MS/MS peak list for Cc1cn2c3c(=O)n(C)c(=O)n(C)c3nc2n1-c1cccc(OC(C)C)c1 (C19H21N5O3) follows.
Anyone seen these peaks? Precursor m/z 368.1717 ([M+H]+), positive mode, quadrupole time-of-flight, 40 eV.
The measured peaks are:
{"mz": [269.1035, 241.1089, 326.1259, 200.0822, 311.1499, 241.1011, 254.0776, 368.1676, 134.0609, 311.1434, 282.1341, 294.0977, 283.1529, 325.1179, 214.1007, 172.0859, 297.1260, 201.0897, 328.1366],
 "intensity": [100, 91, 76, 39, 25, 13, 13, 8, 5, 5, 5, 4, 4, 4, 3, 3, 3, 3, 3],
 "ion": ["", "", "C16H16N5O3+", "", "", "", "", "", "", "", "C15H16N5O+", "C15H12N5O2+", "", "C16H15N5O3+", "", "", "", "", ""]}
Ion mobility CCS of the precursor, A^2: 193.7
